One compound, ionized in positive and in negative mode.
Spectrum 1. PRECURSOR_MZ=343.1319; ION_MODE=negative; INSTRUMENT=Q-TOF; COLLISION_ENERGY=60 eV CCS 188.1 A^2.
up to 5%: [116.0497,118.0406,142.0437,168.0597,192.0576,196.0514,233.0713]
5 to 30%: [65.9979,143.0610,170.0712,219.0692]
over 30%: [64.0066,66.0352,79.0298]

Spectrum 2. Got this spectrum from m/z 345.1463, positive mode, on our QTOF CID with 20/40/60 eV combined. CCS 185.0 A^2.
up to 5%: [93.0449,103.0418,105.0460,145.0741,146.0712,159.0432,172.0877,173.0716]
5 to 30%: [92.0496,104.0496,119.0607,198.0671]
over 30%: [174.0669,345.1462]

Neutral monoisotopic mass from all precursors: 344.1392 from 343.1319 as [M-H]-; 344.1390 from 345.1463 as [M+H]+.
1. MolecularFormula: C19H16N6O
2. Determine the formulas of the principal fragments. from the [M+H]+ precursor, 198.0671 C11H8N3O+, 174.0669 C9H8N3O+, 172.0877 C10H10N3+, 146.0712 C8H8N3+
3. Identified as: 1-methyl-N-(2-phenylpyrimidin-5-yl)-5-(1H-pyrrol-1-yl)-1H-pyrazole-4-carboxamide
4. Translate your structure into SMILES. c1cccn1-c1c(C(=O)Nc2cnc(-c3ccccc3)nc2)cnn1C
